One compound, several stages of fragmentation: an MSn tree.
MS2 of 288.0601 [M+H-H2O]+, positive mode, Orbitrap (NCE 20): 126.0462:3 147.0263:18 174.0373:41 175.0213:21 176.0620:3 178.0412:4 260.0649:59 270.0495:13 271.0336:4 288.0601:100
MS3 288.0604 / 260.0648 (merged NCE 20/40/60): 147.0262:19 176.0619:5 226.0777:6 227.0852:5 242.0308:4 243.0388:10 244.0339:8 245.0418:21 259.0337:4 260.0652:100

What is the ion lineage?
C14H11FN3OS+, minus CO gives C13H11FN3S+
Formula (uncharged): C14H12FN3O2S
Which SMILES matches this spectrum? OC(CNc1ncc(F)cn1)(c1ccoc1)c1cccs1
